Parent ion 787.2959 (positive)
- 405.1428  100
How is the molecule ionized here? [2M+Na]+
Empirical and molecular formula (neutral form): C21H22N2O5
Major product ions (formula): 405.1428 C21H22N2NaO5+
MS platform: Bruker timsTOF Pro 2
Energy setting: stepped 20/40/60 eV
Collision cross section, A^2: 261.2
